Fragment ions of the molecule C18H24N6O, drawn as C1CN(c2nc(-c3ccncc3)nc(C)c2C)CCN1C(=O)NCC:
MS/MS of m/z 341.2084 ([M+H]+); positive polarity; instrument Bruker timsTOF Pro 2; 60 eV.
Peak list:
- > 30 %: 199.0985 [C11H11N4+]; 213.1137 [C12H13N4+]; 105.0455 [C6H5N2+]; 227.1296 [C13H15N4+]; 200.1054; 186.1023 [C11H12N3+]; 270.1717 [C15H20N5+]; 211.0980 [C12H11N4+]
